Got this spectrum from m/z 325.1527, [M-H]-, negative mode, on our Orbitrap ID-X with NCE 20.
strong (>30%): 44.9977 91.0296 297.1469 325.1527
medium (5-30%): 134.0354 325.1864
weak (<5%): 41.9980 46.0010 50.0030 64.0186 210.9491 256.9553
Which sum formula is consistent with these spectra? C15H18N8O
Q: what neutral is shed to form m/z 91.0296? C10H14N6O
Structure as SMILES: CN1CC(NC(=O)c2ccn3nnnc3c2)C(c2cncn2C)C1
